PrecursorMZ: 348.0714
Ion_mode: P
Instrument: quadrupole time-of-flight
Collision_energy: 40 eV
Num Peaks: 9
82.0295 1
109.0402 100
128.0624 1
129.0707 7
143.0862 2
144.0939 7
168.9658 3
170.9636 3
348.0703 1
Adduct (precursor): [M+H]+
So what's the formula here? C16H18BrN3O
Contained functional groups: amide, benzene ring, piperidine, pyrazole, aryl bromide
Annotated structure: O=C(c1cnn(C)c1)N1CCC(c2ccccc2Br)CC1
Title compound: 4-(2-bromophenyl)-1-(1-methyl-1H-pyrazole-4-carbonyl)piperidine
